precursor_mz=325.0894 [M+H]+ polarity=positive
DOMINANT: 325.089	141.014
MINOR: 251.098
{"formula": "C17H10F2N4O", "rdbe": "14", "smiles": "Fc1ccc(F)c(-c2nc(-c3cccc(-c4ccn[nH]4)c3)no2)c1", "name": "5-(2,5-DIFLUOROPHENYL)-3-[3-(1H-PYRAZOL-5-YL)PHENYL]-1,2,4-OXADIAZOLE", "instrument": "Orbitrap ID-X", "collision_energy": "NCE 20%"}
